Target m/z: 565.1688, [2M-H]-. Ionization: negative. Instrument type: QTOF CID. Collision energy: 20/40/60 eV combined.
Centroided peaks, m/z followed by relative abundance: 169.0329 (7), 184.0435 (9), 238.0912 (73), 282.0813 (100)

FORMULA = C13H17NO4S
SMILES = Cc1ccc(S(=O)(=O)N2CCC(C(=O)O)C2)cc1C
